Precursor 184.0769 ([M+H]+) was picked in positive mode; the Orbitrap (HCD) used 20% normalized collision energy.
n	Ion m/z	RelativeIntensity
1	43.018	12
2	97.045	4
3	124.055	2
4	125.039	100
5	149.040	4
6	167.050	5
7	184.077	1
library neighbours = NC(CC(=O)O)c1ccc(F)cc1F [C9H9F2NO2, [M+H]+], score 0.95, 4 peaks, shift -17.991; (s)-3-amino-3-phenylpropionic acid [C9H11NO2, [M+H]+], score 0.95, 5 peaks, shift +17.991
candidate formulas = C9H10FNO2 (+0.4 ppm)
formula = C9H10FNO2
fragments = 167.050 C9H8FO2+, 149.040 C9H6FO+, 97.045 C6H6F+, 43.018 C2H3O+
neutral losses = H3N (ammonia) to 167.050
groups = carboxylic acid; primary amine; benzene ring; aryl fluoride
smiles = NC(CC(=O)O)c1cccc(F)c1
